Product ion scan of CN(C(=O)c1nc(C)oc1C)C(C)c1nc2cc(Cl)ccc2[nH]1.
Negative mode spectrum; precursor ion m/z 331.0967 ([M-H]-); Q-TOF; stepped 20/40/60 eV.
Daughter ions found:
72.0447(2)
123.0192(3)
138.0431(18)
141.0453(19) (C9H5N2-)
153.0669(8) (C7H9N2O2-)
177.0228(86) (C9H6ClN2-)
208.0643(16) (C10H11ClN3-)
289.0856(7) (C14H14ClN4O-)
331.0972(100) (C16H16ClN4O2-)
CCS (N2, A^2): 192.7
